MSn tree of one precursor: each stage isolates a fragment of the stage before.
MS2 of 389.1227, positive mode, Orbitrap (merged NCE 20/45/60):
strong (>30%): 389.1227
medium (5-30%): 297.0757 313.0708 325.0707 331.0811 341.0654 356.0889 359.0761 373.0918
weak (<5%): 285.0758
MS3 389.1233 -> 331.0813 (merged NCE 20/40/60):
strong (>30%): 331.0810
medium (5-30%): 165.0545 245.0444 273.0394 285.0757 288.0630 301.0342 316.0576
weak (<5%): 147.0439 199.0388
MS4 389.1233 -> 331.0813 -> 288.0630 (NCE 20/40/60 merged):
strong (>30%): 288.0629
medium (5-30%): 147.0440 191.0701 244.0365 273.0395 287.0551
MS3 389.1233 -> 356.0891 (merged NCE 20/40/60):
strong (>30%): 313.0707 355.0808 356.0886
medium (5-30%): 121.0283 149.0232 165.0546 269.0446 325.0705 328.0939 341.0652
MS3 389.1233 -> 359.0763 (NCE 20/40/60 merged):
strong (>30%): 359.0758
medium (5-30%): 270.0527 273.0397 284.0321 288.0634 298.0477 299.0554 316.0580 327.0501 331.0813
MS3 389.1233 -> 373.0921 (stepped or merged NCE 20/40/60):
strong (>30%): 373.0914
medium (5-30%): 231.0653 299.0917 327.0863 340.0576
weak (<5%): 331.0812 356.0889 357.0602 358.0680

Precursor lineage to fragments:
C20H21O8+ -(C3H6O)-> C17H15O7+ -(C2H3O)-> C15H12O6+
C20H21O8+ -(CH5O)-> C19H16O7+
C20H21O8+ -(C2H6)-> C18H15O8+
C20H21O8+ -(CH4)-> C19H17O8+
{"adduct": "[M+H]+", "formula": "C20H20O8", "class": "Phenylpropanoids and polyketides > Flavonoids", "np_class": "Shikimates and Phenylpropanoids > Flavonoids > Flavonols", "smiles": "COc1ccc(-c2oc3cc(OC)c(OC)c(O)c3c(=O)c2OC)cc1OC", "name": "Artemetin"}
